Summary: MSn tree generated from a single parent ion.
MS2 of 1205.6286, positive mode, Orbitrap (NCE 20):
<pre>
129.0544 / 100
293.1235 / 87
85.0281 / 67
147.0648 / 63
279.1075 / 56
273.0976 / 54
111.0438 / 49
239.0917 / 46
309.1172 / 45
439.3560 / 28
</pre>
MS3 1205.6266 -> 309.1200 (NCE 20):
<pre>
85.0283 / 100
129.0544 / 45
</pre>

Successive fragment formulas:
C59H97O25+ -(C47H76O16)-> C12H21O9+
Ion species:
[M+H]+
Give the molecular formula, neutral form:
C59H96O25
Identify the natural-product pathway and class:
Terpenoids / Triterpenoids / Lupane triterpenoids
What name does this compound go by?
Cussosaponin C
Elucidated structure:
C=C(C)C1CCC2(C(=O)OC3OC(COC4OC(CO)C(OC5OC(C)C(O)C(O)C5O)C(O)C4O)C(O)C(O)C3O)CCC3(C)C(CCC4C5(C)CCC(OC6OCC(O)C(O)C6OC6OC(C)C(O)C(O)C6O)C(C)(C)C5CCC43C)C12
Reported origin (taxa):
Pulsatilla chinensis, Neocussonia longipedicellata, Pulsatilla cernua
